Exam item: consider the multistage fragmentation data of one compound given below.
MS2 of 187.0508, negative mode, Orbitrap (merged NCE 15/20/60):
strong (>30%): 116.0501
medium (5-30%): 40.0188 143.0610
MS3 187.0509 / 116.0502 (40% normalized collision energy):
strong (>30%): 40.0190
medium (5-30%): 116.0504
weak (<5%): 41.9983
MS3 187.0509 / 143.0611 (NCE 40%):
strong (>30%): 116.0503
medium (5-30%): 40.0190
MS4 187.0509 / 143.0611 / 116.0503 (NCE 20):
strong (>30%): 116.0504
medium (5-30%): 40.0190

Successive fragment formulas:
C10H7N2O2-, minus CO2 gives C9H7N2-, minus CHN gives C8H6N-
- which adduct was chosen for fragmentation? [M-H]-
- Based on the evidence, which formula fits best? C10H8N2O2
- What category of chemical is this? Azoles
- What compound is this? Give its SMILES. O=C(O)c1ccnn1-c1ccccc1
